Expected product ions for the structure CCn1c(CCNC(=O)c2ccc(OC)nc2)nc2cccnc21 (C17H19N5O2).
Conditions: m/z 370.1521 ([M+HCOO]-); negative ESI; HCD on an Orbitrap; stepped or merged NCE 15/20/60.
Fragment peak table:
# intense [30-100%]
151.050	44.998	324.145
# moderate [5-30%]
41.998	132.056	160.087
